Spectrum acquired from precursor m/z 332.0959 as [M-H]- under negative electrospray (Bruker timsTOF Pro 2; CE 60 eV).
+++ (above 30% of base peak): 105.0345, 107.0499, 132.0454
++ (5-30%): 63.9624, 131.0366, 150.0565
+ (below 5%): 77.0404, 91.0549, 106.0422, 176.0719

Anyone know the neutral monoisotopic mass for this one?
333.1035
Assign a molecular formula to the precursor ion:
C17H18NO4S-
Which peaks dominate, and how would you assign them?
150.0565 C8H8NO2-; 132.0454 C8H6NO-; 107.0499 C7H7O-; 105.0345 C7H5O-; 63.9624 O2S-
m/z 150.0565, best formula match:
C8H8NO2-
Going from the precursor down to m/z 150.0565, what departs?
C9H10O2S
Best-fit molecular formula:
C17H19NO4S
rdbe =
9
Which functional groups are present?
amide; phenol; benzene ring
Which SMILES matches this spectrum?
C(=O)(NCCS(=O)(=O)Cc1ccccc1)c1cc(C)ccc1O
